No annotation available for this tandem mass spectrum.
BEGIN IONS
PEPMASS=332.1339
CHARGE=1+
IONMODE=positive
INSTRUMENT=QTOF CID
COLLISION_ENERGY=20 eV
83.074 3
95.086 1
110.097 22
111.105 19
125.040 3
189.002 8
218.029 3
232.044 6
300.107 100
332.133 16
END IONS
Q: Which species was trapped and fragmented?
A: [M+H]+
Q: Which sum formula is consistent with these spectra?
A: C15H22FNO4S
Q: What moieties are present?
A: methoxy; sulfonamide; benzene ring; aryl fluoride
Q: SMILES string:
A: COCC1CCCCN(S(=O)(=O)c2ccc(F)c(OC)c2)C1
Q: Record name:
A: 1-(4-fluoro-3-methoxybenzenesulfonyl)-3-(methoxymethyl)azepane
